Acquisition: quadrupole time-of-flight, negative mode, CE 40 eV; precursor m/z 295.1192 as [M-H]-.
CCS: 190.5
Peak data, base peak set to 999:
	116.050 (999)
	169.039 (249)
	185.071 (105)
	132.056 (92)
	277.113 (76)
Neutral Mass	296.1273
Precursor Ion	C16H15N4O2-
Fragments	185.071 C11H9N2O-, 169.039 C10H5N2O-, 132.056 C7H6N3-, 116.050 C8H6N-
Formula	C16H16N4O2
Rdbe	11
Groups	amide, alcohol, nitrile, benzene ring, pyrazole
Smiles	Cc1cc(C#N)ccc1C(=O)NC1CC(O)C1n1cccn1
